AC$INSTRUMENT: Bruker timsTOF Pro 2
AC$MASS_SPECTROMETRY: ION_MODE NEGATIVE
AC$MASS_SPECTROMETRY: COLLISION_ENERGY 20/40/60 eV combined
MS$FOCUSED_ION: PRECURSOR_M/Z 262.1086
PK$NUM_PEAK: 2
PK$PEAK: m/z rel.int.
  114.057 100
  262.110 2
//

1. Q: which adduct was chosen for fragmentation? [M-H]-
2. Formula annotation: C14H17NO4
3. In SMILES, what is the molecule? O=C(O)C1CCCN1C(=O)Cc1ccccc1OC
